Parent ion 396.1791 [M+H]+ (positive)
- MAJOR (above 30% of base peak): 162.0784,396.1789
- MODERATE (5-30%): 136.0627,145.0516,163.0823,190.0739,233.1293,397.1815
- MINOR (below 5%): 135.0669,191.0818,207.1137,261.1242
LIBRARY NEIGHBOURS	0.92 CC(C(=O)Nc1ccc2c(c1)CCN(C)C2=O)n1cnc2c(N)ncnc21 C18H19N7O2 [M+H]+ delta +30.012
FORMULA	C19H21N7O3
DIAGNOSTIC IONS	136.0627 = protonated adenine
SMILES	c1nc(N)c2ncn(C(C)C(=O)Nc3ccc(N4CCCC4=O)c(OC)c3)c2n1
INSTRUMENT	Bruker timsTOF Pro 2
COLLISION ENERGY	20/40/60 eV combined
CCS	159.0
